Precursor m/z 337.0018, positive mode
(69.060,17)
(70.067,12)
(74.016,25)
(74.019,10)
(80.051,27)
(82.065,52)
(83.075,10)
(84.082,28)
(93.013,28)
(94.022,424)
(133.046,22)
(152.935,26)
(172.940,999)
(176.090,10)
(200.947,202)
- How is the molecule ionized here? [M+H]+
- what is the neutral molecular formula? C11H14BrFN2O2S
- Assigned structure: NCC1CCCN1S(=O)(=O)c1cc(F)ccc1Br
- MS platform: Bruker timsTOF Pro 2
- CE: 60 eV
- Collision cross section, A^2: 161.8
